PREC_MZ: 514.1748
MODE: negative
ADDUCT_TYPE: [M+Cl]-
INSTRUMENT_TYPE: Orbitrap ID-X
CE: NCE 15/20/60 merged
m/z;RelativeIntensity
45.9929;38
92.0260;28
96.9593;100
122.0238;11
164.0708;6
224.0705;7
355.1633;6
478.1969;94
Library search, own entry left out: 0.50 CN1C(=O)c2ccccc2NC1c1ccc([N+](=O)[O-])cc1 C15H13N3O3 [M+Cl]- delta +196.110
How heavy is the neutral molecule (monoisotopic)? 479.2056
Which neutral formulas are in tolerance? C26H29N3O6 (-0.5 ppm), C16H33ClF3N7O2S (-0.6 ppm), C17H31F2N9OS2 (-1.5 ppm), C15H34FN5O9S (-1.5 ppm), C23H36ClF2NO3S (-3.9 ppm); 108 CHNOPSFCl formulas within 5 ppm
What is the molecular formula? C26H29N3O6
Annotate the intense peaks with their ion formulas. 478.1969 C26H28N3O6-; 45.9929 NO2-
So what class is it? Hydropyridines
Groups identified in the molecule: ester; methoxy; tertiary amine; nitro; benzene ring
Identify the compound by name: Nicardipine
Structure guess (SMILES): COC(=O)C1=C(C)NC(C)=C(C(=O)OCCN(C)Cc2ccccc2)C1c1cccc([N+](=O)[O-])c1
